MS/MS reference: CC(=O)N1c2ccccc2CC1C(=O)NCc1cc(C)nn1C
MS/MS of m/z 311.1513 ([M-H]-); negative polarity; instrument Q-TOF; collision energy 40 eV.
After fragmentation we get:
DOMINANT, >30%: 95.062 [C5H7N2-] 116.050 [C8H6N-]. INTERMEDIATE, 5-30%: 144.046 [C9H6NO-] 269.141 [C15H17N4O-]. MINOR, <5%: 141.046 [C9H5N2-] 146.062 [C9H8NO-] 152.083 [C7H10N3O-] 251.130 [C15H15N4-].
CCS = 177.1
